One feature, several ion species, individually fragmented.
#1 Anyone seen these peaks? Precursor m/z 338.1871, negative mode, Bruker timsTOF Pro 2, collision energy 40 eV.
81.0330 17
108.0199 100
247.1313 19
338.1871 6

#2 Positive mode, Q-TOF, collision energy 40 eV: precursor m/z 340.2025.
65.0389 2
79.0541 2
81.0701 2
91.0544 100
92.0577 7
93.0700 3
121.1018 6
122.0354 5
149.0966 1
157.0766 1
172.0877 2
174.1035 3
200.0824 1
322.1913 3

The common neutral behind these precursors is 339.1944 from 338.1871 as [M-H]-; 339.1952 from 340.2025 as [M+H]+.
FORMULA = C20H25N3O2
FRAGMENTS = from the [M-H]- precursor, 247.1313 C13H17N3O2-, 108.0199 C4H2N3O-, 81.0330 C5H5O-
SMILES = O=C(Nc1cnn(Cc2ccccc2)c1)C1CC2CC(O)CC(C2)C1
NAME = N-(1-benzyl-1H-pyrazol-4-yl)-7-hydroxybicyclo[3.3.1]nonane-3-carboxamide
